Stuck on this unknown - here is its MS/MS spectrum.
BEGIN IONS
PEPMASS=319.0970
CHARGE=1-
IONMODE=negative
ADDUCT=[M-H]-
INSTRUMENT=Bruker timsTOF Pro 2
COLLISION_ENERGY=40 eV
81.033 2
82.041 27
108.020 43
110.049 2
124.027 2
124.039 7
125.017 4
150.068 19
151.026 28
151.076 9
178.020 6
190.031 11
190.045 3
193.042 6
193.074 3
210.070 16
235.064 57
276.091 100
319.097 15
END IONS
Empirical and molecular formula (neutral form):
C15H17ClN4O2
Annotated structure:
N(C(=O)C(C)(C)Cc1ccc(Cl)cc1)c1cc(C(N)=O)n[nH]1
